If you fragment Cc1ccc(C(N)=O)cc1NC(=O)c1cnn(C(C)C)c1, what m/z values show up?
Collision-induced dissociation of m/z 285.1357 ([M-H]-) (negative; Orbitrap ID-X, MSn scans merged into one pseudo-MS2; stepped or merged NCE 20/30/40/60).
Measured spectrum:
41.9984 100 CNO-
65.0145 36 C3HN2-
66.0349 9
67.0300 42 C3H3N2-
109.0769 35 C6H9N2-
149.0721 19 C8H9N2O-
175.0512 13 C9H7N2O2-
285.1357 47 C15H17N4O2-
